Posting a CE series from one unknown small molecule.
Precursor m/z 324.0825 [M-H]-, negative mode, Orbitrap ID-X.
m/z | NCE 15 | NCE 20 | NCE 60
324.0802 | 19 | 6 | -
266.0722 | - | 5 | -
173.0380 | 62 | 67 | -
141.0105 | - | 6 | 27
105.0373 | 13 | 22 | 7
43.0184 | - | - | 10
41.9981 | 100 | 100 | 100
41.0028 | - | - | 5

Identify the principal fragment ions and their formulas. 105.0373 C4H9OS-, 43.0184 C2H3O-, 41.9981 CNO-. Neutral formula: C14H16FN3O3S. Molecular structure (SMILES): CCOCCSc1nnc(CNC(=O)c2ccc(F)cc2)o1.
